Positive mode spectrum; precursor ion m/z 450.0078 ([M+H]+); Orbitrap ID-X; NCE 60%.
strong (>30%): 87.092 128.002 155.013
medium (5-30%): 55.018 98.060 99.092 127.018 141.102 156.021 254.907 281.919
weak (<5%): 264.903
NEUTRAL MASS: 449.0003
FORMULA: C15H17ClIN3O3
SMILES: O=C(CNc1cc(I)c(Cl)cc1O)N1CCN(C(=O)C=C)CC1
NAME: K-Ras(G12C) inhibitor 12
